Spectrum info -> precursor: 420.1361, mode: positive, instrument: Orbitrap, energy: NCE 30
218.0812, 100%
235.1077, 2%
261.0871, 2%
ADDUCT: [M+H]+
NEUTRAL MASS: 419.1293
CANDIDATE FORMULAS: C20H19F2N3O5 (-1.1 ppm), C18H28Cl2N3O2P (-1.9 ppm), C12H24Cl2F5N5O (+2.4 ppm), C21H15F2N7O (-4.3 ppm); 95 CHNOPSFCl formulas within 5 ppm
FORMULA: C20H19F2N3O5
FRAGMENTS: 218.0812 C12H12NO3+
SMILES: O=C(Nc1ccc(OC(F)F)cc1)NC1CC(=O)N(c2ccc3c(c2)OCCO3)C1
